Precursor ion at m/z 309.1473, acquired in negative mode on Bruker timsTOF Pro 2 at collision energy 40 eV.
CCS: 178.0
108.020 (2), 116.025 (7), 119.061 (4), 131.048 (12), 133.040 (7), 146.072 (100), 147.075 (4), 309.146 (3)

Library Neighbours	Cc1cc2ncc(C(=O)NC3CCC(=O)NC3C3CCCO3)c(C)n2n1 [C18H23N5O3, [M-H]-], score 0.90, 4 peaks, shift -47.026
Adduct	[M-H]-
Neutral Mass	310.1542
Formula	C16H18N6O
Fragments	146.072 C8H8N3-, 133.040 C7H5N2O-, 119.061 C7H7N2-, 116.025 C6H2N3-
Groups	amide, pyridine, pyrazole
Smiles	O=C(Nc1ccnn1CC1CC1)c1cc(C)nc2c1cnn2C
